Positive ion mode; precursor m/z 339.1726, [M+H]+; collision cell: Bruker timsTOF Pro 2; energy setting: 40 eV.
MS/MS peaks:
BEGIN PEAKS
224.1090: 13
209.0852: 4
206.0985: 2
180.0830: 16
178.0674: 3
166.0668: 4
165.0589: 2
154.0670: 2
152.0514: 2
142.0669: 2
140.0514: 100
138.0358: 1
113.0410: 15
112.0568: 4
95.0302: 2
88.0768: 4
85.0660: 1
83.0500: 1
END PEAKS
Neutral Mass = 338.1642
Precursor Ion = C17H24FN2O4+
Fragments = 180.0830 C10H11FNO+; 140.0514 C7H7FNO+; 113.0410 C6H6FO+
Formula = C17H23FN2O4
Rdbe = 7
Groups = amide, aniline nitrogen, benzene ring, morpholine, aryl fluoride
Smiles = O=C(CNc1cc(F)ccc1OCC1CCCO1)N1CCOCC1
